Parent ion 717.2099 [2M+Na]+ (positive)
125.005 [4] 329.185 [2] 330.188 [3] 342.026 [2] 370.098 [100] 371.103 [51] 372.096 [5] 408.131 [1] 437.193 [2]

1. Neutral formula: C20H17N3OS
2. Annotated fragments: 370.098 C20H17N3NaOS+
3. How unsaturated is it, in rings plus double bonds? 14
4. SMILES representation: CC(NC(=O)Cc1ccc(C#N)cc1)c1nc(-c2ccccc2)cs1
5. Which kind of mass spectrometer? Bruker timsTOF Pro 2
6. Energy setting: 20/40 eV combined
7. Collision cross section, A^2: 254.5
